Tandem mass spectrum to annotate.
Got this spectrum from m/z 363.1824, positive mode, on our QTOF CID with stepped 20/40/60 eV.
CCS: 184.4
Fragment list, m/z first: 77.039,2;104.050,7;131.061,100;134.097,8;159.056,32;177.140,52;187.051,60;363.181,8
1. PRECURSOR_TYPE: [M+H]+
2. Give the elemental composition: C21H22N4O2
3. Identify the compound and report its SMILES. C1CN(C(=O)Cn2c(=O)cnc3ccccc32)CCN1c1cccc(C)c1
